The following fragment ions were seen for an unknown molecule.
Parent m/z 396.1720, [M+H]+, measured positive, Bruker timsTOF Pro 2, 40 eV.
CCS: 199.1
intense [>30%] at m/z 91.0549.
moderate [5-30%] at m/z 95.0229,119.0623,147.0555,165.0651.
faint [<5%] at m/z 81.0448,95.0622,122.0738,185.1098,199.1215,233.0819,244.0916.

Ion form [M+H]+; neutral M computed as 396.1720 - 1.0073 = 395.1647.
Taking C22H22FN3O3 from the 104 candidates at 10 ppm (+0.5 ppm error, RDBE 13).
Assign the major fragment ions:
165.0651 C8H9N2O2+, loss of C14H14FNO
147.0555 C8H7N2O+, loss of C14H16FNO2
95.0229 C4H3N2O+, loss of C18H20FNO2
Identified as (2S,3S)-2-(1-benzyl-1H-pyrazol-5-yl)-N-(3-fluoro-4-methoxyphenyl)oxolane-3-carboxamide (C22H22FN3O3); SMILES: COc1ccc(NC(=O)C2CCOC2c2ccnn2Cc2ccccc2)cc1F
